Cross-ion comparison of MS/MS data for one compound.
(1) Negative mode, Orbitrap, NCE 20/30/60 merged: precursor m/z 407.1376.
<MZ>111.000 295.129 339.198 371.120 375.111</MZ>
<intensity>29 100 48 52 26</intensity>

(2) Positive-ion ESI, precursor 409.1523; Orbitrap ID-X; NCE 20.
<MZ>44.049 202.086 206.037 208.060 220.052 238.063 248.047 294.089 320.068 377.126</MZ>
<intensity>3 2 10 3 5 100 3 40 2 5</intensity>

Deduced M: 408.1449 from 407.1376 as [M-H]-; 408.1450 from 409.1523 as [M+H]+.
FORMULA	C20H25ClN2O5
FRAGMENTS	from the [M-H]- precursor, 375.111 C19H20ClN2O4-, 295.129 C14H19N2O5-, 111.000 C6H4Cl-
SMILES	CCOC(=O)C1=C(COCCN)NC(C)=C(C(=O)OC)C1c1ccccc1Cl
NAME	Levamlodipine
